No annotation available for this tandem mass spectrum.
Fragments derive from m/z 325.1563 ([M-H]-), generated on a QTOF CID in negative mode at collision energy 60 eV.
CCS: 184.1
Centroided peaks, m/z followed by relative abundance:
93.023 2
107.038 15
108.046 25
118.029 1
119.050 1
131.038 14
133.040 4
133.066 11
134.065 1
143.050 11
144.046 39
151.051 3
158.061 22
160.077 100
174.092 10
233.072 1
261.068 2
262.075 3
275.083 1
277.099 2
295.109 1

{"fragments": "160.077 C10H10NO-, 158.061 C10H8NO-, 108.046 C6H6NO-", "formula": "C19H22N2O3", "smiles": "COc1ccc2c(c1)CC(C)N(C(=O)c1c[nH]c(C)cc1=O)C2C"}
